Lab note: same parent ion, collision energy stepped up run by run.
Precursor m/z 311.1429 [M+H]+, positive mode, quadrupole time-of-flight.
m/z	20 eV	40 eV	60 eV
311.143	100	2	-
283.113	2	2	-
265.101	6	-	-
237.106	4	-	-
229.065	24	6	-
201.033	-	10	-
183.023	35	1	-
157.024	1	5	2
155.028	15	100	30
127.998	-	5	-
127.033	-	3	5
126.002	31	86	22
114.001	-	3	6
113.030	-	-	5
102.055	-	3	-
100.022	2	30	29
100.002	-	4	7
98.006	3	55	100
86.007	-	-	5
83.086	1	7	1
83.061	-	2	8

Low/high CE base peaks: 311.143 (C15H23N2O3S+) / 98.006 (C4H4NS+).
Neutral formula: C15H22N2O3S. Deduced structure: CCOC(=O)CN(C(=O)c1cnc(C)s1)C1CCCCC1. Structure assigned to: ethyl 2-[N-cyclohexyl-1-(2-methyl-1,3-thiazol-5-yl)formamido]acetate.
